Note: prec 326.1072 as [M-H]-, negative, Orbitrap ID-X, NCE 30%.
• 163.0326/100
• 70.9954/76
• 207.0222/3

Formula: C16H17N5OS
Smiles: Cc1nc(-n2cccc2)sc1C(=O)NC1CCn2nccc2C1
